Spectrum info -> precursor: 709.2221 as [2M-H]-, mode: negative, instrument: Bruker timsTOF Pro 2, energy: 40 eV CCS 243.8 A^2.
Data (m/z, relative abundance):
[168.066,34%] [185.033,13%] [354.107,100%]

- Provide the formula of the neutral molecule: C16H16F3N3O3
- Product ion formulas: 354.107 C16H15F3N3O3-; 185.033 C8H4F3N2-; 168.066 C8H10NO3-
- Compound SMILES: O=C(NC1CCC(C(=O)O)CC1)c1c(C(F)(F)F)nc2ccccn12
